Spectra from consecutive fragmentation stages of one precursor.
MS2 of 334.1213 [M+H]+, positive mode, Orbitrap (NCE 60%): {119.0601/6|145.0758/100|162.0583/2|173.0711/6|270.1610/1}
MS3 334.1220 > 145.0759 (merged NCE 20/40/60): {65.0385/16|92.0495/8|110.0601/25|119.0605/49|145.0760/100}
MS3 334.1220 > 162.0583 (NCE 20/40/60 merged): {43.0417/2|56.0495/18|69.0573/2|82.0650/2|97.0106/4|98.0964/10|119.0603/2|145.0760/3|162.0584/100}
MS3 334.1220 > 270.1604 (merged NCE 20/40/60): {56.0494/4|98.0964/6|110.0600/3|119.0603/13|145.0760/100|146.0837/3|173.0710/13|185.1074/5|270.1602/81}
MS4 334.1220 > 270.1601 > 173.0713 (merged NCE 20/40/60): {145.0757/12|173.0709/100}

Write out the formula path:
C16H20N3O3S+ -(C7H11NO3S)-> C9H9N2+
C16H20N3O3S+ -(C10H8N2O)-> C6H12NO2S+
C16H20N3O3S+ -(O2S)-> C16H20N3O+ -(C6H11N)-> C10H9N2O+
Empirical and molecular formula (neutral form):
C16H19N3O3S
Elucidated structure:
C1C2CN(C(=O)Cc3cn4cccc(C)c4n3)CC2CS1(=O)=O
